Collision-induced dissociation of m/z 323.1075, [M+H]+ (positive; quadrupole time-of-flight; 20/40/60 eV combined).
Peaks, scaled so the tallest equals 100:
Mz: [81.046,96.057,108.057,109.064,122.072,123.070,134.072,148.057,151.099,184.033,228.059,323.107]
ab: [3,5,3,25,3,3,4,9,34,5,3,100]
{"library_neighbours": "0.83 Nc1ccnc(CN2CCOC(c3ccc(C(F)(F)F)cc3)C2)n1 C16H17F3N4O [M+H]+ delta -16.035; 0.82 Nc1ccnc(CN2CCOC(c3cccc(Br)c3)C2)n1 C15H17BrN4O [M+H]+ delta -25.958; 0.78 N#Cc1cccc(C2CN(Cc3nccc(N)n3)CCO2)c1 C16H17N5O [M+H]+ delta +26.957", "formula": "C15H16ClFN4O", "smiles": "Nc1ccnc(CN2CCOC(c3ccc(F)cc3Cl)C2)n1"}
